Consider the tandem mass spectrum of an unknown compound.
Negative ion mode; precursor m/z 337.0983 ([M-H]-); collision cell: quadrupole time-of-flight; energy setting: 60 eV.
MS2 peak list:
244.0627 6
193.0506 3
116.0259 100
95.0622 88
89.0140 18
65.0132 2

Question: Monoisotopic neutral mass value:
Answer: 338.1047
Question: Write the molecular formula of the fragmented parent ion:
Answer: C17H14ClN6-
Question: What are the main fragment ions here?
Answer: 116.0259 C6H2N3-, 95.0622 C5H7N2-, 89.0140 C5HN2-
Question: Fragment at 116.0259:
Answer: C6H2N3-
Question: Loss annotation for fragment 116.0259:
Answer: C11H12ClN3
Question: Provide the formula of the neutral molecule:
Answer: C17H15ClN6
Question: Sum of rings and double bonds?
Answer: 13
Question: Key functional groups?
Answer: aniline nitrogen, nitrile, pyridine, pyrazole, aryl chloride
Question: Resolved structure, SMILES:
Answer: Cc1cc(C)n(-c2ccc(CNc3ncc(C#N)cc3Cl)cn2)n1
